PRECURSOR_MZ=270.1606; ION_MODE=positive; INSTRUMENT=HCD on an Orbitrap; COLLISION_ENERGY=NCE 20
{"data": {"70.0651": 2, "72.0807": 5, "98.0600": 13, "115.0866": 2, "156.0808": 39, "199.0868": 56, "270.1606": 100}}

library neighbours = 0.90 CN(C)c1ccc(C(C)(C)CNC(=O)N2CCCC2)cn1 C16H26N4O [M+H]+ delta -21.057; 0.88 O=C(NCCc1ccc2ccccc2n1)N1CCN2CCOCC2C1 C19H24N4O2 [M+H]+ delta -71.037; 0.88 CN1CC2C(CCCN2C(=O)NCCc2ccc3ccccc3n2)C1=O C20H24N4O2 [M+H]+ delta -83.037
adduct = [M+H]+
formula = C16H19N3O
precursor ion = C16H20N3O+
neutral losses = C4H9N (pyrrolidine) to 199.0868
smiles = O=C(NCCc1ccc2ncccc2c1)N1CCCC1
